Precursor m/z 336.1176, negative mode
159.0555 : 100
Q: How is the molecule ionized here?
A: [M-H]-
Q: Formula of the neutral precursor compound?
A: C19H19N3OS
Q: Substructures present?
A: amide; benzene ring
Q: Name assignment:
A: 3-methyl-N-[5-(2,4,6-trimethylphenyl)-1,3,4-thiadiazol-2-yl]benzamide
Q: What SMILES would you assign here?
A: c1(C(=O)Nc2nnc(-c3c(C)cc(C)cc3C)s2)cccc(C)c1
Q: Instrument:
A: Orbitrap ID-X
Q: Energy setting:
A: NCE 45%
